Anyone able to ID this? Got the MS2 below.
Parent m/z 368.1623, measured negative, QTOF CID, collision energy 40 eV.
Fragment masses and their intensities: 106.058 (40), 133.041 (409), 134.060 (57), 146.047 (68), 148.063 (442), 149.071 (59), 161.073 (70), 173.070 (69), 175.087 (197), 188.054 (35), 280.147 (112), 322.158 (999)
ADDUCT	[M+HCOO]-
FORMULA	C19H21N3O2
RDBE	11
SMILES	CC(=O)Nc1cccc(NC2CCN(c3ccc(C)cc3)C2=O)c1
